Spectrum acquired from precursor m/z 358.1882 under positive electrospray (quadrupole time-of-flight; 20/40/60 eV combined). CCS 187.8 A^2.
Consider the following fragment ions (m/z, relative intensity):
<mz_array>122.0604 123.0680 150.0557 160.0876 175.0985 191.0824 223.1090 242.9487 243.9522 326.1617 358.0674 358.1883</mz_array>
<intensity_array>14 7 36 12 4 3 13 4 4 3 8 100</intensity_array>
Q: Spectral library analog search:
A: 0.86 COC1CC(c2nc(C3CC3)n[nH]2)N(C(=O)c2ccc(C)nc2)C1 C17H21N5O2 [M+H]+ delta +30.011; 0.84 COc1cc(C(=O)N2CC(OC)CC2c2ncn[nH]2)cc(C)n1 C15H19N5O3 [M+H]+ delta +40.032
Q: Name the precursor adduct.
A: [M+H]+
Q: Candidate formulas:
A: C15H30ClF2N3S (-2.2 ppm), C18H23N5O3 (+2.3 ppm), C14H28FNO8 (+2.9 ppm), C13H32ClN5S2 (+6.0 ppm), C15H33ClNO4P (-7.4 ppm); 44 CHNOPSFCl formulas within 10 ppm
Q: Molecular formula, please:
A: C18H23N5O3
Q: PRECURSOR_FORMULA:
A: C18H24N5O3+
Q: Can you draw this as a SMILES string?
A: COc1cc(C(=O)N2CC(OC)CC2c2nc(C3CC3)n[nH]2)cc(C)n1
